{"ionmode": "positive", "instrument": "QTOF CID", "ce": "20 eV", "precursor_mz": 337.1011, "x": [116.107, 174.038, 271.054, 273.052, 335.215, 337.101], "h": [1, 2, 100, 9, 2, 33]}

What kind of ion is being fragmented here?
[M+H-H2O]+
MONOISOTOPIC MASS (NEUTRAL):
354.1038
Parent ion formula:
C19H17N2O2S+
Product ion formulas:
271.054 C14H11N2O2S+
Suggest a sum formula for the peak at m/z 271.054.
C14H11N2O2S+
Precursor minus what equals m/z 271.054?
C5H6
Top-ranked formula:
C19H18N2O3S
What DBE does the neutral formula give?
12
Can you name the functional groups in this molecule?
carboxylic acid, amide, benzene ring, thiazole
Give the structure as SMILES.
O=C(O)C1C2C=CC(C2)C1C(=O)NCc1csc(-c2ccccc2)n1
